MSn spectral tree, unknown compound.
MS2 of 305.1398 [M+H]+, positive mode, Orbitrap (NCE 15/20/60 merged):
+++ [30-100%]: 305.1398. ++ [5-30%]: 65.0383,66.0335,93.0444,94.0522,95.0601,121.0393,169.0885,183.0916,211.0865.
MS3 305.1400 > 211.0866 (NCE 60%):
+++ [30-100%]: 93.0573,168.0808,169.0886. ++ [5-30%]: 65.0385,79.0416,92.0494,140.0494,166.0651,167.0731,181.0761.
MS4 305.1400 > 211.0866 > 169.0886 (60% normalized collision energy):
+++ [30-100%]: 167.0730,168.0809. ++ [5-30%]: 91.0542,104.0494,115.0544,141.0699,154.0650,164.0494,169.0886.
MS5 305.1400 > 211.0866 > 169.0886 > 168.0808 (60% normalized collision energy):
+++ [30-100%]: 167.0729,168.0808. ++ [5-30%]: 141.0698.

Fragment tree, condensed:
C18H17N4O+ -(C5H6N2)-> C13H11N2O+ -(CNO)-> C12H11N+ -(H)-> C12H10N+
formula: C18H16N4O
smiles: Cc1nnccc1C(=O)Nc1ccc(Cc2ccncc2)cc1
